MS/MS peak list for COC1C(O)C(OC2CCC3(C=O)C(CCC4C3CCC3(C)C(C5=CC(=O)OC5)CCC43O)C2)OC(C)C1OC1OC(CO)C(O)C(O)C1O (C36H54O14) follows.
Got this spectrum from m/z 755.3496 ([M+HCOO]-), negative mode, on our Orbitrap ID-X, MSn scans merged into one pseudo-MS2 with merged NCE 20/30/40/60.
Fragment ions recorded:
large [over 30%] | 55.0188 [C3H3O-] 59.0136 [C2H3O2-] 71.0136 [C3H3O2-] 85.0293 [C4H5O2-] 89.0241 [C3H5O3-] 101.0242 [C4H5O3-] 113.0242 [C5H5O3-] 119.0346 [C4H7O4-] 127.0399 [C6H7O3-] 145.0503 [C6H9O4-] 161.0452 [C6H9O5-] 179.0556 [C6H11O6-]
